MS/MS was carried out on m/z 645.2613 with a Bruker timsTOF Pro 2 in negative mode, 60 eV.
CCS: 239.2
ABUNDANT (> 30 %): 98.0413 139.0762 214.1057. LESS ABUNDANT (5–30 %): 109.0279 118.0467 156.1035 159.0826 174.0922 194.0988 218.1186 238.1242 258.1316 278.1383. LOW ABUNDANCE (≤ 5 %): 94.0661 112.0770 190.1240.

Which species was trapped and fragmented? [2M-H]-
Suggest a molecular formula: C14H20F3NO4
The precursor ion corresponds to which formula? C28H39F6N2O8-
Give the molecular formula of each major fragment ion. 258.1316 C13H18F2NO2-, 218.1186 C13H16NO2-, 190.1240 C12H16NO-, 174.0922 C11H12NO-, 156.1035 C8H14NO2-, 139.0762 C8H11O2-, 118.0467 C5H6F2N-, 109.0279 C4H4F3-
Identify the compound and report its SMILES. CC1OC(C)C(C(=O)N2CCC(C(=O)O)(C(F)(F)F)C2)C1C
Any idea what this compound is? 3-(trifluoromethyl)-1-(2,4,5-trimethyloxolane-3-carbonyl)pyrrolidine-3-carboxylic acid
